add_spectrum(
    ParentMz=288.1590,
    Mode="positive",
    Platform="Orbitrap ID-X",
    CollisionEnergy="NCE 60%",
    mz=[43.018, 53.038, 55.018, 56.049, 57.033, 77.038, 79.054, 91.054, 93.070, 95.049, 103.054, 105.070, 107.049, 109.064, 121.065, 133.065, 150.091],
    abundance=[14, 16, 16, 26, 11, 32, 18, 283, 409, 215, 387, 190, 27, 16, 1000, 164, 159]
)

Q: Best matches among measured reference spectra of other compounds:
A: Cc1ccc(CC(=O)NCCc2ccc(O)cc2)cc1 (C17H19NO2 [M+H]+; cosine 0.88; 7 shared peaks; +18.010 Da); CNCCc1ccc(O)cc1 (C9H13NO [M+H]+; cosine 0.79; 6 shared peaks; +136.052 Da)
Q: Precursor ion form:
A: [M+H]+
Q: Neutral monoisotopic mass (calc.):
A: 287.1521
Q: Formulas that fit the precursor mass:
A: C17H21NO3 (-1.5 ppm), C8H23FN5O3P (-1.8 ppm), C11H22N5O2P (+2.1 ppm), C10H21N7OS (-3.9 ppm), C10H18FN7O2 (+3.9 ppm); 11 CHNOPSFCl formulas within 5 ppm
Q: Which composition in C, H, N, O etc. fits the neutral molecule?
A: C17H21NO3
Q: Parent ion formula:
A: C17H22NO3+
Q: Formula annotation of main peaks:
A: 121.065 C8H9O+; 103.054 C8H7+; 95.049 C6H7O+; 93.070 C7H9+; 91.054 C7H7+
Q: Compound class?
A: Phenethylamines
Q: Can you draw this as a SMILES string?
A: CC(NCCc1ccc(O)cc1)C(O)c1ccc(O)cc1
Q: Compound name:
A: ritodrine
